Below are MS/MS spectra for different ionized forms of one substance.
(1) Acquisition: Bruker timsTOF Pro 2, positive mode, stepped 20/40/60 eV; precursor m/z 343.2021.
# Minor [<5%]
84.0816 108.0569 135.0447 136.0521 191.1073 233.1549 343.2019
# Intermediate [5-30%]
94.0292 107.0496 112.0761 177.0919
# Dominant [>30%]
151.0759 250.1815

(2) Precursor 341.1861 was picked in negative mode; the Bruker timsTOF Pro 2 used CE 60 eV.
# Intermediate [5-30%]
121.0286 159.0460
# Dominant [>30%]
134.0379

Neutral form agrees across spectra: 342.1948 from 343.2021 as [M+H]+; 342.1934 from 341.1861 as [M-H]-.
State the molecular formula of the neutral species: C20H26N2O3
Fragment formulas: from the [M+H]+ precursor, 250.1815 C15H24NO2+, 177.0919 C11H13O2+, 151.0759 C9H11O2+, 107.0496 C7H7O+, 94.0292 C5H4NO+
Best-matching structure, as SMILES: COc1ccc(CCC2CCCCN2C(=O)c2ccc[nH]2)cc1OC
